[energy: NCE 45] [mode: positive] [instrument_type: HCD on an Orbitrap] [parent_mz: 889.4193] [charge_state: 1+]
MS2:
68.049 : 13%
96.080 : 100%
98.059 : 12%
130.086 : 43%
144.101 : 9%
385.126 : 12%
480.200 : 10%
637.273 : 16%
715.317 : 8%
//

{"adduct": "[M+H]+", "formula": "C49H54F2N8O6", "class": "Fluorenes", "smiles": "COC(=O)NC(C(=O)N1CC2(CC2)CC1c1ncc(-c2ccc3c(c2)C(F)(F)c2cc(-c4ccc5nc(C6C7CCC(C7)N6C(=O)C(NC(=O)OC)C(C)C)[nH]c5c4)ccc2-3)[nH]1)C(C)C", "name": "Ledipasvir"}
